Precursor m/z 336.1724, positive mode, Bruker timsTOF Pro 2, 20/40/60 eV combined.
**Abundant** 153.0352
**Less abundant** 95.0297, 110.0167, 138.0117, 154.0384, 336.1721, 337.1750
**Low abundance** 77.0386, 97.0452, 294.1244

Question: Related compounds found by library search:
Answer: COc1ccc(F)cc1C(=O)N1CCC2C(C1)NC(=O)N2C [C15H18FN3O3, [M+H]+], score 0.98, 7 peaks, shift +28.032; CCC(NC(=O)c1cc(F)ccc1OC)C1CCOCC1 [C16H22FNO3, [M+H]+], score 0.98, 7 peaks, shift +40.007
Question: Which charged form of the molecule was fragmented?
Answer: [M+H]+
Question: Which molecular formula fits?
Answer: C17H22FN3O3
Question: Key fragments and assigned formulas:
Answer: 153.0352 C8H6FO2+, 97.0452 C6H6F+, 95.0297 C6H4F+
Question: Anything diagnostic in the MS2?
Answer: 77.0386 = phenyl
Question: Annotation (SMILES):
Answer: Fc1ccc(OC)c(C(=O)N2CCC3C(C2)NC(=O)N3C(C)C)c1
